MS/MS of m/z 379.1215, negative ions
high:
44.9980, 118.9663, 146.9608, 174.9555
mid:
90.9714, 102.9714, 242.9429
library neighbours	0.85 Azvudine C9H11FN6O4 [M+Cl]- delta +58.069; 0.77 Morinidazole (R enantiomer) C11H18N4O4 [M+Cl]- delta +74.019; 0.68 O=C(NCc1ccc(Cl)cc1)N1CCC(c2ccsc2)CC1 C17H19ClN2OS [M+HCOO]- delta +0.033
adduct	[M+Cl]-
candidate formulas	C22H20N2O2 (-1.1 ppm), C15H20N8S (-3.1 ppm), C16H26Cl2N4 (-3.9 ppm), C10H23F2N6O3P (-4.7 ppm); 32 CHNOPSFCl formulas within 5 ppm
formula	C22H20N2O2
groups	amide, benzene ring
smiles	Cc1ccccc1C(=O)Nc1cccc(NC(=O)Cc2ccccc2)c1
instrument	Orbitrap ID-X, MSn scans merged into one pseudo-MS2
collision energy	merged NCE 15/20/40/60
